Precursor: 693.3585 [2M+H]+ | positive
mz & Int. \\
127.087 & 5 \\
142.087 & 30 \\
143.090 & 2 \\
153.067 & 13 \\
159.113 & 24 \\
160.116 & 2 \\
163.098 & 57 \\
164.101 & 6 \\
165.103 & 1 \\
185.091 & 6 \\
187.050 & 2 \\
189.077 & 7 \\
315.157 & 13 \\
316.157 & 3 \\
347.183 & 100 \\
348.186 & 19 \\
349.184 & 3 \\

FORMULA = C16H22N6O3
FRAGMENTS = 347.183 C16H23N6O3+, 163.098 C8H11N4+, 159.113 C7H15N2O2+, 153.067 C7H9N2O2+, 142.087 C7H12NO2+
SMILES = COC(=O)N1CCCC(NC(=O)Nc2cnc3c(c2)c(C)nn3C)C1
INSTRUMENT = Bruker timsTOF Pro 2
COLLISION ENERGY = 20/40/60 eV combined
CCS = 255.1
